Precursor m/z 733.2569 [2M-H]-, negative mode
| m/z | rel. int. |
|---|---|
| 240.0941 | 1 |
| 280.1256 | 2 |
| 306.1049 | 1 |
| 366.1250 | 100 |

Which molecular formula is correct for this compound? C20H18FN3O3. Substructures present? lactone, amide, benzene ring, imidazole, aryl fluoride. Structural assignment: O=C(CC1COC(=O)C1)Nc1ccc2[nH]c(Cc3ccc(F)cc3)nc2c1. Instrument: Bruker timsTOF Pro 2. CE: 20/40/60 eV combined. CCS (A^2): 275.4.
